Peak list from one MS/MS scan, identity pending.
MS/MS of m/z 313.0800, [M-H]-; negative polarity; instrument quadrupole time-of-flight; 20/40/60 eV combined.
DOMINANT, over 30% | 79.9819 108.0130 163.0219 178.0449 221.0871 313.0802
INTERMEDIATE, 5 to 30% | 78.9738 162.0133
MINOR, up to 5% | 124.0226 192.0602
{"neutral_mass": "314.0871", "precursor_ion": "C12H17N4O2S2-", "fragments": "221.0871 C10H13N4S-; 178.0449 C8H8N3S-; 108.0130 C2H6NO2S-", "formula": "C12H18N4O2S2", "rdbe": "6", "groups": "aniline nitrogen; sulfonamide; thiophene; pyrimidine", "smiles": "CCc1cc2c(NCCNS(=O)(=O)CC)ncnc2s1"}
